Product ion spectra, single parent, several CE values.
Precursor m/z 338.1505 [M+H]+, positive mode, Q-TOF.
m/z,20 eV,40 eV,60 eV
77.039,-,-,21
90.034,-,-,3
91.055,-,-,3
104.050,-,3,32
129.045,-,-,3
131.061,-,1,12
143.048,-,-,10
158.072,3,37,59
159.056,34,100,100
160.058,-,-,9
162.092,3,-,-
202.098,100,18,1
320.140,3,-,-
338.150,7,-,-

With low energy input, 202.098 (C11H12N3O+) is the prominent product ion; with high energy input, 159.056 (C9H7N2O+) is.
Fragments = 202.098 C11H12N3O+; 159.056 C9H7N2O+; 158.072 C9H8N3+; 143.048 C10H7O+; 131.061 C8H7N2+; 104.050 C7H6N+; 77.039 C6H5+
Formula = C19H19N3O3
Smiles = c1ccc2c(c1)C(CO)N(C(=O)c1nn(C)c3ccccc13)CCO2
